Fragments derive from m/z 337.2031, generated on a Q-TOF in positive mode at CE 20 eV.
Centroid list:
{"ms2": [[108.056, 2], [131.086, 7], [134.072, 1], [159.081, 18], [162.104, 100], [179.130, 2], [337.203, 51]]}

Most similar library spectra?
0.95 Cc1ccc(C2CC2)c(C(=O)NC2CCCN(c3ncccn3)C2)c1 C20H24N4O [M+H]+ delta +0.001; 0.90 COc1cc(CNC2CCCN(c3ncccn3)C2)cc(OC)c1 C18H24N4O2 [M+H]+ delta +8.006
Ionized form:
[M+H]+
Candidate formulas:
C17H33FOS2 (+0.4 ppm), C20H24N4O (+2.4 ppm), C14H26F2N4O3 (-4.4 ppm), C15H30FN2O3P (-5.9 ppm), C17H28N4OS (-7.6 ppm); 25 CHNOPSFCl formulas within 10 ppm
Formula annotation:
C20H24N4O
Precursor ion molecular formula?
C20H25N4O+
Which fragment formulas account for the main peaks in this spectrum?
162.104 C9H12N3+; 159.081 C11H11O+; 131.086 C10H11+
Structure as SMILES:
C1CCC(NC(=O)c2ccccc2C2(C)CC2)CN1c1ncccn1
